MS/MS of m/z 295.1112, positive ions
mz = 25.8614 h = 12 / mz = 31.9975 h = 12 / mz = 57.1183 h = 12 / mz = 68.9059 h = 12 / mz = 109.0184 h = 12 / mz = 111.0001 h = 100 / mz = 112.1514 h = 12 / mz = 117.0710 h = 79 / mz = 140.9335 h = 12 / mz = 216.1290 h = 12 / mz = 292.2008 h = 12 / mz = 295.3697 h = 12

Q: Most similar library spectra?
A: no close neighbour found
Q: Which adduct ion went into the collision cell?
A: [M+H]+
Q: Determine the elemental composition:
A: C14H18N2O3S
Q: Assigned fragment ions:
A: 117.0710 C9H9+; 109.0184 C2H7NO2S+
Q: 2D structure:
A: O=C(NC1CCS(=O)(=O)C1)NC1CCc2ccccc21
Q: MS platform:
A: Bruker timsTOF Pro 2
Q: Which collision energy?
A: 40 eV
Q: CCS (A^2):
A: 245.1
